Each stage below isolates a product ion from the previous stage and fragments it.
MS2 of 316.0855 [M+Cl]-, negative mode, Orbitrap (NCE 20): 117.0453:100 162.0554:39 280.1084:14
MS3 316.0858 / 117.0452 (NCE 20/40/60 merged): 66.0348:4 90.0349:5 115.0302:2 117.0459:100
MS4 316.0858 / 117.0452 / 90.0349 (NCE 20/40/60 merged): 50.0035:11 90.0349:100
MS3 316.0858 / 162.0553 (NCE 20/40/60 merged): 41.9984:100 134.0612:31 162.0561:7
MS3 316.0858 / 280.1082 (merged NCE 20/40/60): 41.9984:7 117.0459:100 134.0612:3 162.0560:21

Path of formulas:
C16H15ClN3O2-, minus C9H10ClNO2 gives C7H5N2-, minus CHN gives C6H4N-
C16H15ClN3O2-, minus C7H7ClN2 gives C9H8NO2-
C16H15ClN3O2-, minus ClH gives C16H14N3O2-
Formula	C16H15N3O2
Smiles	N#Cc1ccc(NC(=O)NCC(O)c2ccccc2)cc1
